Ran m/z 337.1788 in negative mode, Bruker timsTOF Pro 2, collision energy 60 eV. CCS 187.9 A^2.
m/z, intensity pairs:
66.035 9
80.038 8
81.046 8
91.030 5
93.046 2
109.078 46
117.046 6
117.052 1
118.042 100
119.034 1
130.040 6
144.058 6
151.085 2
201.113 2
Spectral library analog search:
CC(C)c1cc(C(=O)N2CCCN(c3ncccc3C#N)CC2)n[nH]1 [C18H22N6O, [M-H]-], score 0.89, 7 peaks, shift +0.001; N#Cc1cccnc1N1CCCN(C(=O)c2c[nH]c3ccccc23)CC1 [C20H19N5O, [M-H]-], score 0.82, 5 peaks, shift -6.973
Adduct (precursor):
[M-H]-
Neutral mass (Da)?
338.1855
Formulas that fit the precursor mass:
C15H31FN2OS2 (-0.3 ppm), C18H22N6O (+1.7 ppm), C17H29F3OS (-9.0 ppm); 36 CHNOPSFCl formulas within 10 ppm
Q: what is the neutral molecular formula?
C18H22N6O
Main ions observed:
118.042 C6H4N3-; 109.078 C6H9N2-; 81.046 C4H5N2-; 80.038 C4H4N2-; 66.035 C4H4N-
Resolved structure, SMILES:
N1(C(=O)c2cc(CCC)n[nH]2)CCCN(c2ncccc2C#N)CC1
